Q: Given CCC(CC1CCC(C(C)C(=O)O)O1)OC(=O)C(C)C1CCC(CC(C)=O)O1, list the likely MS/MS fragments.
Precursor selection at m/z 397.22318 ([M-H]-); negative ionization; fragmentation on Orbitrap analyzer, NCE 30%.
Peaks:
strong (>30%): 73.02911 [C3H5O2-] 199.09676 [C10H15O4-]
medium (5-30%): 57.03418 [C3H5O-] 83.04988 [C5H7O-] 97.06552 [C6H9O-] 123.04480 [C7H7O2-] 125.06043 [C7H9O2-] 137.09683 [C9H13O-] 141.05536 [C7H9O3-] 181.08647 [C10H13O3-] 197.11746 [C11H17O3-] 271.15353 [C14H23O5-]
weak (<5%): 107.04974 [C7H7O-] 115.07607 [C6H11O2-] 215.12807 [C11H19O4-] 223.13306 [C13H19O3-] 237.14851 [C14H21O3-]
